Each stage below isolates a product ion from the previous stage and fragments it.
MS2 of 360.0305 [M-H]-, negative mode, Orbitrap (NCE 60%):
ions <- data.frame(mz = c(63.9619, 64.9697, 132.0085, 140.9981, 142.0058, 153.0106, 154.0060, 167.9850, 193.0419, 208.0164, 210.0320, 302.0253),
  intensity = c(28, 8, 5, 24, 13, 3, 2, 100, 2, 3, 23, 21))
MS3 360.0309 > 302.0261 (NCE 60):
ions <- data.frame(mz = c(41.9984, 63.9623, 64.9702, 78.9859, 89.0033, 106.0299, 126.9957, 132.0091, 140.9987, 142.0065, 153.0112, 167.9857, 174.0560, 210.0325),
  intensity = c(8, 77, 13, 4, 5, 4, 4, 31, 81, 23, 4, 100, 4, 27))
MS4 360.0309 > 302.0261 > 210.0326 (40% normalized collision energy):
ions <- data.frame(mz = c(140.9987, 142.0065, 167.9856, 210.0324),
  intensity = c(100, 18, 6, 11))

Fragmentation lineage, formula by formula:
C14H15ClNO6S- -(C2H2O2)-> C12H13ClNO4S- -(C2H4O2S)-> C10H9ClNO2-
Q: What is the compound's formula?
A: C14H16ClNO6S
Q: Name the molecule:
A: 2-{2-chloro-4-[2-(1,1-dioxo-1lambda6-thiolan-3-yl)acetamido]phenoxy}acetic acid
Q: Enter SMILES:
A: O=C(O)COc1ccc(NC(=O)CC2CCS(=O)(=O)C2)cc1Cl
